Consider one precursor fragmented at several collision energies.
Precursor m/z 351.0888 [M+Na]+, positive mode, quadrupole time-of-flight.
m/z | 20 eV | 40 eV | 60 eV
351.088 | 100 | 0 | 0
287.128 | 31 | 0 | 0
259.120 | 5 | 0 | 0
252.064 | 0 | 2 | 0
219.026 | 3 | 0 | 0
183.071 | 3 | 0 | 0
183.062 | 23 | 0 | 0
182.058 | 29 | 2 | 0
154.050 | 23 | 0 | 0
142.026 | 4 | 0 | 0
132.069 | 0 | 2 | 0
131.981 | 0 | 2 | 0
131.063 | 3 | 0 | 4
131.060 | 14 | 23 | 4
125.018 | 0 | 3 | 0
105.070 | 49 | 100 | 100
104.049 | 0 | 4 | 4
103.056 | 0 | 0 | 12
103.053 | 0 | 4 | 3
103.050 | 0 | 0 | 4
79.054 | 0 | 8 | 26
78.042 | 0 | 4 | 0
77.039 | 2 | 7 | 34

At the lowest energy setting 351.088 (C16H16N4NaO2S+) is the base peak; at the highest, 105.070 (C8H9+) is.
Q: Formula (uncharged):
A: C16H16N4O2S
Q: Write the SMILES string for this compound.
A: Cc1ccc(CS(=O)(=O)Cc2nnnn2-c2ccccc2)cc1
